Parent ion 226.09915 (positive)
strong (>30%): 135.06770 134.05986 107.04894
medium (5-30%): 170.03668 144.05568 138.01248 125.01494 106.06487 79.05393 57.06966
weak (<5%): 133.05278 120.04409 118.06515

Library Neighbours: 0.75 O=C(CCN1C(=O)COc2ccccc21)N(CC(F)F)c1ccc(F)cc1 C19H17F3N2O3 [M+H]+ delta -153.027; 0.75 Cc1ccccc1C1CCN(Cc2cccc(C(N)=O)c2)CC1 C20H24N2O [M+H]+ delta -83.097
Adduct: [M+H-H2O]+
Neutral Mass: 243.1026
Candidate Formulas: C11H18NO3P (0.0 ppm), C12H18ClNO2 (-0.7 ppm), C10H14FN3O3 (+2.1 ppm), C7H15F2N3O4 (-2.6 ppm), C8H19FNO4P (-4.7 ppm); 8 CHNOPSFCl formulas within 5 ppm
Formula: C12H18ClNO2
Precursor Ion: C12H17ClNO+
Fragments: 170.03668 C8H9ClNO+; 135.06770 C8H9NO+; 134.05986 C8H8NO+; 125.01494 C7H6Cl+; 107.04894 C7H7O+; 106.06487 C7H8N+; 79.05393 C6H7+; 57.06966 C4H9+
Class: Halophenols
Name: Hoku-81
Smiles: CC(C)(C)NCC(O)c1ccc(O)cc1Cl
Instrument: Orbitrap ID-X
Collision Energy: 60% (normalized)
